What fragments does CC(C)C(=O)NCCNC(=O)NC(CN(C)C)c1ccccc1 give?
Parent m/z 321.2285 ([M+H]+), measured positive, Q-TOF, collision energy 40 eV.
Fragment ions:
mz = [105.0702, 114.0919, 120.0811, 133.0891, 148.1127, 191.1183]
height = [4, 10, 7, 19, 100, 3]
Ion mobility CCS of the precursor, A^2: 179.2
